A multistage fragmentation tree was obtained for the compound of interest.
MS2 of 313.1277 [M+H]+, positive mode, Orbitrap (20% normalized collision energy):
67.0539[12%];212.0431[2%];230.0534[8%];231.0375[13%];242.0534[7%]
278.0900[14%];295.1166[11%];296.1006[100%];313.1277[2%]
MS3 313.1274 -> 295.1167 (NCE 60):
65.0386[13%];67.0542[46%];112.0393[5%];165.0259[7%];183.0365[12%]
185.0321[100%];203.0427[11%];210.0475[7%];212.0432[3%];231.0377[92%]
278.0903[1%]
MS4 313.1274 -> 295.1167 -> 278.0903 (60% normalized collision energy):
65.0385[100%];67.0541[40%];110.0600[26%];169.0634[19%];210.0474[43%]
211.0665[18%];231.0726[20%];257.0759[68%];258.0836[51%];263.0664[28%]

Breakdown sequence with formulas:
C14H16F3N4O+ -(H2O)-> C14H14F3N4+ -(H3N)-> C14H11F3N3+
Question: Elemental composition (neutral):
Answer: C14H15F3N4O
Question: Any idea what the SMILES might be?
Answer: C(F)(F)(F)c1cn2cccc(C(=O)NCC(N)C3CC3)c2n1
